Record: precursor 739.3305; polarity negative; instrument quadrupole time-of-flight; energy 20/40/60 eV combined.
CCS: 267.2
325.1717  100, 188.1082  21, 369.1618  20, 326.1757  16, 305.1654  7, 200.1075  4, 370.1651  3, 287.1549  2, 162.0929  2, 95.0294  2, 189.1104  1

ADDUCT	[2M-H]-
FORMULA	C21H23FN2O3
FRAGMENTS	369.1618 C21H22FN2O3-, 325.1717 C20H22FN2O-, 305.1654 C20H21N2O-, 200.1075 C13H14NO-, 188.1082 C12H14NO-
SMILES	O=C(O)C(NC(=O)C1CCCN(Cc2cccc(F)c2)C1)c1ccccc1
